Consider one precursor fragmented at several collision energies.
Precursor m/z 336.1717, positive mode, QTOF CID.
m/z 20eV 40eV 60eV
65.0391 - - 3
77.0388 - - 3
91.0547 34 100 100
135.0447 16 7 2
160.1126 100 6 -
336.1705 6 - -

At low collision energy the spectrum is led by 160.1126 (C11H14N+); at high energy, 91.0547 (C7H7+) takes over.
ADDUCT	[M+H]+
FORMULA	C20H21N3O2
SMILES	COc1ccc(-c2nc(CN(Cc3ccccc3)C3CC3)no2)cc1
